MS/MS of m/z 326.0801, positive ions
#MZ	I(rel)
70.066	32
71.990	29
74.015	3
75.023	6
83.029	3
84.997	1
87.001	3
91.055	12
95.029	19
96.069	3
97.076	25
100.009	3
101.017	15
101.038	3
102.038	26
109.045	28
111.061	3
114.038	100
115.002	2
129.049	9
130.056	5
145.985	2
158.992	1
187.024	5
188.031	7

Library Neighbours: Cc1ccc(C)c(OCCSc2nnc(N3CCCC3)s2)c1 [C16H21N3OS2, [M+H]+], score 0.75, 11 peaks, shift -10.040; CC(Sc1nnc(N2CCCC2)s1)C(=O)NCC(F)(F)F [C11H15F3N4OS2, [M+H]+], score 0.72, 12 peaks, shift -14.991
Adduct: [M+H]+
Neutral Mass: 325.0719
Candidate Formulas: C16H20ClNS2 (+0.8 ppm), C10H17Cl2F4N3 (-2.3 ppm), C14H16FN3OS2 (+2.9 ppm), C16H14F3NOS (-6.1 ppm); 75 CHNOPSFCl formulas within 10 ppm
Formula: C14H16FN3OS2
Fragments: 188.031 C6H10N3S2+, 109.045 C7H6F+, 95.029 C6H4F+, 91.055 C7H7+, 83.029 C5H4F+, 75.023 C6H3+, 70.066 C4H8N+
Diagnostic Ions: 109.045 = fluorobenzyl; 70.066 = pyrrolinium (proline/pyrrolidine immonium)
Smiles: Fc1ccc(OCCSc2nnc(N3CCCC3)s2)cc1
Instrument: Bruker timsTOF Pro 2
Collision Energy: 60 eV
Ccs: 167.9
